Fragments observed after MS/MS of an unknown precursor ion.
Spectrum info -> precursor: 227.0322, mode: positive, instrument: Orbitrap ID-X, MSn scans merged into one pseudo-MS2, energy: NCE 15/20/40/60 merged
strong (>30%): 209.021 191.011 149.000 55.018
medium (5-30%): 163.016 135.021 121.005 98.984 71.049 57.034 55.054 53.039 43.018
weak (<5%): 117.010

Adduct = [M+H]+
Neutral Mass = 226.0242
Precursor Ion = C6H12O7P+
Fragments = 209.021 C6H10O6P+; 191.011 C6H8O5P+; 163.016 C5H8O4P+; 149.000 C4H6O4P+; 135.021 C4H8O3P+; 121.005 C3H6O3P+; 71.049 C4H7O+; 55.018 C3H3O+
Neutral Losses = H2O (water) to 209.021, H4O2 (two waters) to 191.011
Formula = C6H11O7P
Rdbe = 2
Class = Dicarboxylic acids and derivatives
Groups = carboxylic acid
Smiles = O=C(O)CCC(CP(=O)(O)O)C(=O)O
Name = 2-(phosphonomethyl)pentanedioic acid
